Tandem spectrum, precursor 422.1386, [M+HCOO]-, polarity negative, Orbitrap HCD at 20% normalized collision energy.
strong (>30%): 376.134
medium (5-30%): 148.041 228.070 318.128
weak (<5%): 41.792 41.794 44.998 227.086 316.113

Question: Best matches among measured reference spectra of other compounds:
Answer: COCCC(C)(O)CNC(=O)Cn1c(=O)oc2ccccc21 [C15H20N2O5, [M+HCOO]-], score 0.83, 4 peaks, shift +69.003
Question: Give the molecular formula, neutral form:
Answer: C18H23N3O4S
Question: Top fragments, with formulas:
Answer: 376.134 C18H22N3O4S-, 318.128 C16H20N3O2S-, 316.113 C16H18N3O2S-, 228.070 C10H14NO3S-, 148.041 C8H6NO2-
Question: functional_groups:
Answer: amide, sulfonamide, benzene ring, pyridine
Question: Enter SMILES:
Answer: CCC(C)NS(=O)(=O)c1ccc(OCC(=O)NCc2ccncc2)cc1
